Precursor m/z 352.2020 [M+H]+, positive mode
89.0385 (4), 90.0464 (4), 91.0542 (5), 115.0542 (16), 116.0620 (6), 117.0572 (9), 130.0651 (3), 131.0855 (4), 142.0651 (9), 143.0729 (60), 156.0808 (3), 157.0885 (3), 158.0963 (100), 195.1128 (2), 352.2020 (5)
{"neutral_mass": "351.1947", "candidate_formulas": "C21H25N3O2 (+0.1 ppm), C12H27FN7O2P (-0.2 ppm), C11H23F2N9O2 (+1.3 ppm), C18H29ClF3N (+1.9 ppm), C13H29N5O4S (+2.0 ppm); 15 CHNOPSFCl formulas within 5 ppm", "formula": "C21H25N3O2", "precursor_ion": "C21H26N3O2+", "diagnostic_ions": "130.0651 = indolylmethyl (quinolinium)", "smiles": "c1ccc2c(CCN3C(=O)C4CC5CCCCC5N4C3=O)c[nH]c2c1C", "instrument": "Orbitrap ID-X, MSn scans merged into one pseudo-MS2", "collision_energy": "stepped or merged NCE 20/30/40/60"}
